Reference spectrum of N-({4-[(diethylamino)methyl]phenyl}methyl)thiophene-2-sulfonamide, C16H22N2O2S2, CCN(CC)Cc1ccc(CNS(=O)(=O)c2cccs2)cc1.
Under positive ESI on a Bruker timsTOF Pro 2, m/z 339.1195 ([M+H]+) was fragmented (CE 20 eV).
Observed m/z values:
strong (>30%): 118.0653 [C8H8N+] 266.0304 [C12H12NO2S2+] 339.1200 [C16H23N2O2S2+]
medium (5-30%): 72.0804 [C4H10N+] 91.0541 [C7H7+] 247.0898 268.0269
weak (<5%): 130.9622 [C4H3OS2+] 134.0604
